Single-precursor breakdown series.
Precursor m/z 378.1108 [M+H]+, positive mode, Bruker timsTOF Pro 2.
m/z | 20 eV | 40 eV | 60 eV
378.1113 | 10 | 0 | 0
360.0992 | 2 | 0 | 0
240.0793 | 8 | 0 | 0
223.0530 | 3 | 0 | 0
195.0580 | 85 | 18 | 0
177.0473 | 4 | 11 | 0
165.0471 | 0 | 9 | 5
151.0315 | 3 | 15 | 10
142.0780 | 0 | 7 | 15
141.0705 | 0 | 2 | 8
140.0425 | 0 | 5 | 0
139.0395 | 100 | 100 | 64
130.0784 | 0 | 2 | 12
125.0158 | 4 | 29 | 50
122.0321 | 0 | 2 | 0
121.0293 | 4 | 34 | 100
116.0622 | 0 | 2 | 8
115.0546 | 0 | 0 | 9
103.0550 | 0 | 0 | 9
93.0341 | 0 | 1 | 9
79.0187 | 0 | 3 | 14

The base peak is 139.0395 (C7H7O3+) when the collision energy is low and 121.0293 (C7H5O2+) when it is high.
Formula: C19H20ClNO5
Smiles: Cc1oc(CNC(=O)C2(c3ccccc3Cl)CCOCC2)cc1C(=O)O
